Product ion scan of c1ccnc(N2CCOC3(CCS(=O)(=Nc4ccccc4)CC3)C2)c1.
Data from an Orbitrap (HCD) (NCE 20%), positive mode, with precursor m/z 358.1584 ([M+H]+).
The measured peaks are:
medium: m/z 121.076 [C7H9N2+]	189.102 [C11H13N2O+]	238.077 [C11H14N2O2S+]	249.106 [C13H17N2OS+]	251.121 [C13H19N2OS+]	265.101 [C13H17N2O2S+]
tall: m/z 266.108 [C13H18N2O2S+]	358.158 [C19H24N3O2S+]
